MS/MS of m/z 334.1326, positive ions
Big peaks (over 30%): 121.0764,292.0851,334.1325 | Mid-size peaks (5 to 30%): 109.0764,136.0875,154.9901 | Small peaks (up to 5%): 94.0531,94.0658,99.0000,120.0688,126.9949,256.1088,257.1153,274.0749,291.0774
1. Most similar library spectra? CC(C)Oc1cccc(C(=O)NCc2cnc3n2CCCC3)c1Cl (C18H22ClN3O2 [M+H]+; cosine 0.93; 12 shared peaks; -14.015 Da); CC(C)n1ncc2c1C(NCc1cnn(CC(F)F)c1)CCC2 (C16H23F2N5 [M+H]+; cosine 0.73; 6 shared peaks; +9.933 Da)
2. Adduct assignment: [M+H]+
3. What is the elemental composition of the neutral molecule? C17H20ClN3O2
4. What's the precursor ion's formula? C17H21ClN3O2+
5. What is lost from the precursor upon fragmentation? C3H6 (propene) to 292.0851
6. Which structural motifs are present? amide; benzene ring; imidazole; aryl chloride
7. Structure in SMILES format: c1(C(=O)NCc2cnc3n2CCC3)cccc(OC(C)C)c1Cl
8. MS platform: Bruker timsTOF Pro 2
9. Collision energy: stepped 20/40/60 eV
10. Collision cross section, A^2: 185.1
